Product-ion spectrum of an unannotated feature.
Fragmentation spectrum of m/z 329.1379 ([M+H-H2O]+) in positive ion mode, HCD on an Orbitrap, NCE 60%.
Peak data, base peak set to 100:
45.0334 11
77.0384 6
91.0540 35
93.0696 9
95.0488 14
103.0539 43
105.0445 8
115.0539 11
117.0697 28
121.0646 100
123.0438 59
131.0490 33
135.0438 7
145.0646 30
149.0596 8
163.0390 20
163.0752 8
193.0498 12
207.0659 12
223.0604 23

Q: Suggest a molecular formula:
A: C19H22O6
Q: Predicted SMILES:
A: O=C(CCc1ccc(O)c(O)c1)CCC(O)Cc1ccc(O)c(O)c1
